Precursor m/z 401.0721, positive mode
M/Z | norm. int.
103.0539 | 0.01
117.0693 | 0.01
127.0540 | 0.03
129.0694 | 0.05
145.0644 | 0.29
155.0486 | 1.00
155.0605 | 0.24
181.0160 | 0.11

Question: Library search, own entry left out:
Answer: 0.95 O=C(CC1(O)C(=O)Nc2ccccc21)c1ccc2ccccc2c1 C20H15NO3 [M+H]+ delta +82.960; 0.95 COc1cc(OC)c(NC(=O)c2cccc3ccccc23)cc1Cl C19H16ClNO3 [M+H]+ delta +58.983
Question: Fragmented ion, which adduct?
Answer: [M+H]+
Question: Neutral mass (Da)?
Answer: 400.0648
Question: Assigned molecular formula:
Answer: C20H17ClN2O3S
Question: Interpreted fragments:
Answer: 181.0160 C8H6ClN2O+, 129.0694 C10H9+, 127.0540 C10H7+
Question: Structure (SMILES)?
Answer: O=C(Nc1ccc(Cl)c(N2CCCS2(=O)=O)c1)c1cccc2ccccc12
Question: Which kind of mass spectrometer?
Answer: Orbitrap ID-X
Question: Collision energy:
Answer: 60% (normalized)
